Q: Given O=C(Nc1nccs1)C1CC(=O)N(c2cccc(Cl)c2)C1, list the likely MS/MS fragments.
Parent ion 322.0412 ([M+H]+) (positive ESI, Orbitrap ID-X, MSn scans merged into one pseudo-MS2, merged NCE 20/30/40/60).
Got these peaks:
MZ | height | assignment
55.0178 | 24 | C3H3O+
56.9793 | 2 | 
58.9949 | 15 | 
75.0228 | 9 | C6H3+
77.0385 | 3 | C6H5+
86.0058 | 3 | C3H4NS+
101.0166 | 66 | C3H5N2S+
104.0493 | 3 | C7H6N+
105.0571 | 4 | C7H7N+
112.0073 | 3 | C6H5Cl+
113.0166 | 20 | C4H5N2S+
126.9959 | 14 | C4H3N2OS+
129.0100 | 2 | 
137.0166 | 11 | C6H5N2S+
139.0056 | 4 | 
140.0260 | 31 | C7H7ClN+
155.0271 | 51 | C6H7N2OS+
183.0222 | 100 | C7H7N2O2S+
222.0317 | 3 | C11H9ClNO2+
322.0408 | 6 | C14H13ClN3O2S+
